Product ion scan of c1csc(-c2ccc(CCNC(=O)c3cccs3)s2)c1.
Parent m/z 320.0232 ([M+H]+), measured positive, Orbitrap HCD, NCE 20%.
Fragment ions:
110.990: 100 C5H3OS+; 128.016: 17 C5H6NOS+; 193.014: 84 C10H9S2+; 302.997: 4 C15H11OS3+; 320.024: 10 C15H14NOS3+
